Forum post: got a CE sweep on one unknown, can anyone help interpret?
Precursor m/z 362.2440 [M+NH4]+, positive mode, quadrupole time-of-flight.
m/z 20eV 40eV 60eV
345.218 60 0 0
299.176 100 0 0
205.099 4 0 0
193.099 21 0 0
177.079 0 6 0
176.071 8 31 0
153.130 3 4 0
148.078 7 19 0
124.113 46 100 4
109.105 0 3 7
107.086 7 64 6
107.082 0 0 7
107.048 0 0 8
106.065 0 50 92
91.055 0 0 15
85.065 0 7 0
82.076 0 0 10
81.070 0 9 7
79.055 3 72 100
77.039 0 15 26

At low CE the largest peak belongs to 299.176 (C18H23N2O2+); by high CE, 79.055 (C6H7+) is largest.
fragments	345.218 C20H29N2O3+, 299.176 C18H23N2O2+, 176.071 C10H10NO2+, 148.078 C9H10NO+, 124.113 C8H14N+, 107.086 C8H11+, 106.065 C7H8N+, 91.055 C7H7+
formula	C20H28N2O3
smiles	CCOC1CC(NC(=O)Cc2ccc(NC(C)=O)cc2)C12CCCC2
